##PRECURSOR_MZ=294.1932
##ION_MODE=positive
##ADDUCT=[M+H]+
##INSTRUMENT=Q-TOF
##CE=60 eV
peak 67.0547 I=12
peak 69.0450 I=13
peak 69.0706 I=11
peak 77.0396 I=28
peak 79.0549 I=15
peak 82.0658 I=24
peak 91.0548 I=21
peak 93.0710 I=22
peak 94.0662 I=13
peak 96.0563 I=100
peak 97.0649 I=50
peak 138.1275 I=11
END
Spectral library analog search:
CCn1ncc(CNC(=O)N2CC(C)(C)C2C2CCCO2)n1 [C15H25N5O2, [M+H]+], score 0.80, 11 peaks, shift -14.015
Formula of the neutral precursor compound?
C14H23N5O2
Assign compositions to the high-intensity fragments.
97.0649 C6H9O+; 96.0563 C4H6N3+; 93.0710 C7H9+; 82.0658 C5H8N+; 77.0396 C6H5+
Which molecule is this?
3,3-dimethyl-N-[(2-methyl-2H-1,2,3-triazol-4-yl)methyl]-2-(oxolan-2-yl)azetidine-1-carboxamide
Structure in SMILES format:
Cn1ncc(CNC(=O)N2CC(C)(C)C2C2CCCO2)n1
